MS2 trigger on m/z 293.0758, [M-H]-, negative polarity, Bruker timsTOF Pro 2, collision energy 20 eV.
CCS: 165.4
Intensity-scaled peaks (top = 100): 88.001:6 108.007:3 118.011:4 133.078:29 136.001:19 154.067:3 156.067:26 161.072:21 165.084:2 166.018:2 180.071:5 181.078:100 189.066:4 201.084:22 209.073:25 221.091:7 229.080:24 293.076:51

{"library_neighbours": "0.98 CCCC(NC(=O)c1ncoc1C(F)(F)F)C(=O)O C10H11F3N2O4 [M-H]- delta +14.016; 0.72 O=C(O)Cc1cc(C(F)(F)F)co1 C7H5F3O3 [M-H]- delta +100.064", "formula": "C11H13F3N2O4", "fragments": "209.073 C10H10FN2O2-; 156.067 C7H10NO3-; 133.078 C8H9N2-", "smiles": "N(C(=O)c1ncoc1C(F)(F)F)C(CCCC)C(=O)O"}
